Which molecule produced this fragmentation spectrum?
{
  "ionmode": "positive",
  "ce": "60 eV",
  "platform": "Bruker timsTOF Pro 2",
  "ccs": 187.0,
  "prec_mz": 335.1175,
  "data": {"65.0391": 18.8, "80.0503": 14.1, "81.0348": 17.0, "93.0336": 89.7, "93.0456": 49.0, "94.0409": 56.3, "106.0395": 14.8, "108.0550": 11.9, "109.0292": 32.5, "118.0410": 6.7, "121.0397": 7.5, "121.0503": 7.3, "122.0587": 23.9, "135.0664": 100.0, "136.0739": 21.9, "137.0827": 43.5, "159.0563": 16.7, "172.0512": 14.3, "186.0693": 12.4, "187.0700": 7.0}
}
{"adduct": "[M+H]+", "formula": "C15H18N4O3S", "smiles": "N#Cc1c(NS(=O)(=O)c2ccc(OC(C)C)cc2)nn(C)c1C"}
